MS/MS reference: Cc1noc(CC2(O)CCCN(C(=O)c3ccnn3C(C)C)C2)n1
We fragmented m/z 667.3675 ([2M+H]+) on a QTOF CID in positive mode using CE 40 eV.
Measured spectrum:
# Mass|Relative [%]|annotation
180.1080|3.4|
274.1296|10.9|C13H16N5O2+
292.1400|15.3|C13H18N5O3+
334.1868|100.0|C16H24N5O3+
